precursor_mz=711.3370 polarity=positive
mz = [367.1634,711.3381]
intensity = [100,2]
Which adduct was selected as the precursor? [2M+Na]+
State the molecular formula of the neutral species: C19H24N2O4
Instrument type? Bruker timsTOF Pro 2
Energy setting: 20 eV
CCS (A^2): 258.9
